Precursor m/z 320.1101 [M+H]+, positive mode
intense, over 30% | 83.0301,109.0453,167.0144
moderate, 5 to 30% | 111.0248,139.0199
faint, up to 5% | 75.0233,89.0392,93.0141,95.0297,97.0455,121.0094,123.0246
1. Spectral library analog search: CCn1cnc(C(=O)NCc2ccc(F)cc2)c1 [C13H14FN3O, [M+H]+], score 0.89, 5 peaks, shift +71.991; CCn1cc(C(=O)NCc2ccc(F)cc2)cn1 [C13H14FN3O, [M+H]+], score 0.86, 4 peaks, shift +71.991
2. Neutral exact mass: 319.1020
3. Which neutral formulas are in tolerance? C17H15F2NO3 (+2.6 ppm), C11H17F4NO5 (-4.6 ppm), C8H20F2N5O2PS (-4.7 ppm), C14H19F2NO3S (-8.0 ppm); 55 CHNOPSFCl formulas within 10 ppm
4. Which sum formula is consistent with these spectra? C17H15F2NO3
5. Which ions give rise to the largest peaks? 167.0144 C8H4FO3+; 109.0453 C7H6F+
6. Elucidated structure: O=C(O)c1ccc(C(=O)NCCCc2cccc(F)c2)c(F)c1
7. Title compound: 3-fluoro-4-{[3-(3-fluorophenyl)propyl]carbamoyl}benzoic acid
8. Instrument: Bruker timsTOF Pro 2
9. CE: 60 eV
10. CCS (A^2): 167.9
